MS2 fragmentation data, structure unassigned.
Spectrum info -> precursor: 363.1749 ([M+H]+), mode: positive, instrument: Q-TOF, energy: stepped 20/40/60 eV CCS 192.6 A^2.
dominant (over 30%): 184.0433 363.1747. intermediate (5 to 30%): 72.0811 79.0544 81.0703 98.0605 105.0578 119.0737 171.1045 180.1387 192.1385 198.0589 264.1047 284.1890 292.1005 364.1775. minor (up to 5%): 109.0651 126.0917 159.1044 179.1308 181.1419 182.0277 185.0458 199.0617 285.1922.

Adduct [M+H]+ -> M = 363.1749 - 1.0073 = 362.1676 Da
The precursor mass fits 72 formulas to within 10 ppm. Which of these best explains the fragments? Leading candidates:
C16H27FN2O4S +0.2 ppm, 67%
C14H21F3N6O2 -0.5 ppm, 69%
C17H20F2N6O +2.6 ppm, 72%
C19H26N2O3S +3.3 ppm, 82%
C11H22N8O6 +3.8 ppm, 72%
In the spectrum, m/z 284.1890 is attributed to C18H24N2O+ from C19H26N2O3S, which C11H22N8O6 cannot reproduce.
Given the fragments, C19H26N2O3S is the most plausible formula (+3.3 ppm; RDBE 8).
Product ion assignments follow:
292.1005 C15H18NO3S+, loss of pyrrolidine (C4H9N)
284.1890 C18H24N2O+, loss of CH3O2S
198.0589 C9H12NO2S+, loss of C10H15NO
184.0433 C8H10NO2S+, loss of C11H17NO
180.1387 C11H18NO+, loss of C8H9NO2S
105.0578 C7H7N+, loss of C12H20NO3S
98.0605 C5H8NO+, loss of C14H19NO2S
81.0703 C6H9+, loss of C13H18N2O3S
72.0811 C4H10N+, loss of C15H17NO3S
Each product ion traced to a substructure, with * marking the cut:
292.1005 *C(=O)C1CC12CCN(c1ccc(S(C)(=O)=O)cc1)CC2
284.1890 *c1ccc(N2CCC3(CC2)CC3C(=O)N2CCCC2)cc1
98.0605 *C(=O)N1CCCC1
72.0811 *N1CCCC1
Which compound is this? 6-(4-methanesulfonylphenyl)-1-(pyrrolidine-1-carbonyl)-6-azaspiro[2.5]octane, C19H26N2O3S, SMILES CS(=O)(=O)c1ccc(N2CCC3(CC2)CC3C(=O)N2CCCC2)cc1.
